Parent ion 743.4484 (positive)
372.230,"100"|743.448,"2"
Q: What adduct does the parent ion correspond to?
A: [2M+H]+
Q: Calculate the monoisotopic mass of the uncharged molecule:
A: 371.2209
Q: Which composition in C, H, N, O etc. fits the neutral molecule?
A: C21H29N3O3
Q: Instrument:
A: Bruker timsTOF Pro 2
Q: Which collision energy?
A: 20 eV
Q: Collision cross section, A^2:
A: 269.8
